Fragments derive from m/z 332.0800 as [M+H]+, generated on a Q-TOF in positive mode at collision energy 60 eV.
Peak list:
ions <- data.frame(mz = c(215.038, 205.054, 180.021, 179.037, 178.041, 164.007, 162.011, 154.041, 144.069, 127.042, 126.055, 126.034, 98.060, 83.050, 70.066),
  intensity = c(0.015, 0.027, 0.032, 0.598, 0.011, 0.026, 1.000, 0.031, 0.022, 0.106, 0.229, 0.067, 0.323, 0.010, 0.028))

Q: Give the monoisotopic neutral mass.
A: 331.0724
Q: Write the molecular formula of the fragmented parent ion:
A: C16H15ClN3O3+
Q: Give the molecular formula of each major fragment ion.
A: 179.037 C9H8ClN2+, 162.011 C9H5ClN+, 127.042 C9H5N+, 126.055 C6H8NO2+, 126.034 C9H4N+, 98.060 C5H8NO+
Q: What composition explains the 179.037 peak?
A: C9H8ClN2+
Q: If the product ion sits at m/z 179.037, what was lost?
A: C7H7NO3
Q: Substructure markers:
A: 70.066 = pyrrolinium (proline/pyrrolidine immonium)
Q: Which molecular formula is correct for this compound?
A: C16H14ClN3O3
Q: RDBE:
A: 11
Q: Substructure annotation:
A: amide; imide; benzene ring; pyridine; aryl chloride
Q: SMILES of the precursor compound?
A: C1CC(=O)N(C(C)C(=O)Nc2cc(Cl)c3ccccc3n2)C1=O
